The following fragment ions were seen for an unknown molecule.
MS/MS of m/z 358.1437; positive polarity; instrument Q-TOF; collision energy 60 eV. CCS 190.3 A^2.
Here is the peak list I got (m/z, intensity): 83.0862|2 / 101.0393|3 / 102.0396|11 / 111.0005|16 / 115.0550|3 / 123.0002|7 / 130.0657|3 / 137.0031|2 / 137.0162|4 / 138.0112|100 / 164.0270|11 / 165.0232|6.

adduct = [M+H]+
precursor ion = C18H21ClN5O+
formula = C18H20ClN5O
smiles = Cc1c(-c2ccc(Cl)cc2)nnn1Cc1noc(C2CCCCC2)n1
name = 3-{[4-(4-chlorophenyl)-5-methyl-1H-1,2,3-triazol-1-yl]methyl}-5-cyclohexyl-1,2,4-oxadiazole
